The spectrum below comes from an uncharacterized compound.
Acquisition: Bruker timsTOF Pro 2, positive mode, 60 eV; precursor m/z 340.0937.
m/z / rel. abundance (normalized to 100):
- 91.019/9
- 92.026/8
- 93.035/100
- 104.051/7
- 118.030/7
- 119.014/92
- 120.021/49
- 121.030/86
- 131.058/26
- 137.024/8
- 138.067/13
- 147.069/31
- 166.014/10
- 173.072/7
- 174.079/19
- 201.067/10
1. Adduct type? [M+H]+
2. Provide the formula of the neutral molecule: C17H13N3O5
3. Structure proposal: Cc1cnc(-c2cccc(NC(=O)c3ccc([N+](=O)[O-])c(O)c3)c2)o1
